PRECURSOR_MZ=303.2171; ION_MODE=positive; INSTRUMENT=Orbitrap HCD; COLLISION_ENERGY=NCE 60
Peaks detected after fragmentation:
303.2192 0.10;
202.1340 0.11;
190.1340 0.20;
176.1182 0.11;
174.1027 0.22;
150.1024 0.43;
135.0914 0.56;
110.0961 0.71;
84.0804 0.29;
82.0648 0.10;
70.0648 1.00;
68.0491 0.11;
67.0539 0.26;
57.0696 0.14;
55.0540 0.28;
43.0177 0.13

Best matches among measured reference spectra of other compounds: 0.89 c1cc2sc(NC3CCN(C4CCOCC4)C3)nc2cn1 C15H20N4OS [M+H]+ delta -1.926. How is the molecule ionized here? [M+H]+. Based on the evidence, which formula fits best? C17H26N4O. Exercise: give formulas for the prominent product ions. 174.1027 C10H12N3+, 150.1024 C8H12N3+, 135.0914 C8H11N2+, 110.0961 C7H12N+, 84.0804 C5H10N+, 70.0648 C4H8N+, 67.0539 C5H7+, 55.0540 C4H7+. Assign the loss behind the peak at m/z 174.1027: C7H15NO. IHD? 7. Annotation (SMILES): Cc1cc(NC2CCN(C3CCOCC3)C2)nc(C2CC2)n1. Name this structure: 2-cyclopropyl-6-methyl-N-[1-(oxan-4-yl)pyrrolidin-3-yl]pyrimidin-4-amine.
